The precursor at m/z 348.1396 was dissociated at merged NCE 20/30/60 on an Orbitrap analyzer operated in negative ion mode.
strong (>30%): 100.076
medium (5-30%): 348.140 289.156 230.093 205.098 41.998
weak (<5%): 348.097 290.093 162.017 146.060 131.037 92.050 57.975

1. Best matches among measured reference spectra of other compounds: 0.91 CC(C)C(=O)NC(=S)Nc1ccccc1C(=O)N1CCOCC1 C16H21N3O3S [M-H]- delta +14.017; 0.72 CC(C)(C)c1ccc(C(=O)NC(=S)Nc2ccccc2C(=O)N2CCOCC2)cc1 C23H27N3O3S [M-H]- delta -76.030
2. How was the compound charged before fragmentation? [M-H]-
3. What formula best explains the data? C17H23N3O3S
4. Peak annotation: 205.098 C11H13N2O2-, 146.060 C9H8NO-, 100.076 C5H10NO-, 41.998 CNO-
5. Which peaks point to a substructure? 41.998 = cyanate
6. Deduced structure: CC(C)(C)C(=O)NC(=S)Nc1ccc(C(=O)N2CCOCC2)cc1
7. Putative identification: 2,2-dimethyl-N-{[4-(morpholin-4-ylcarbonyl)phenyl]carbamothioyl}propanamide
